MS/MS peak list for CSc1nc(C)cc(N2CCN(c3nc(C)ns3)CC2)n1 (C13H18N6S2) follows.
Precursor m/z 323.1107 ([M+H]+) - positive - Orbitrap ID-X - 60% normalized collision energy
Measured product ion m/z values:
strong (>30%): 182.075 127.032 208.091 136.087 250.112
medium (5-30%): 168.059 134.071 100.021 162.103 142.043 166.044 74.006
